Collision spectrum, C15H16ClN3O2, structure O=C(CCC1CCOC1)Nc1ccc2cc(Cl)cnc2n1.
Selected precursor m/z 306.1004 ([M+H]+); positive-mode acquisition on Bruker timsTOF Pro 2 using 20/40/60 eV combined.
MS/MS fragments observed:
83.0501 / 8 C5H7O+
163.0058 / 26 C8H4ClN2+
180.0331 / 100 C8H7ClN3+
181.0162 / 3
306.1009 / 32 C15H17ClN3O2+
Collision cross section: 167.8
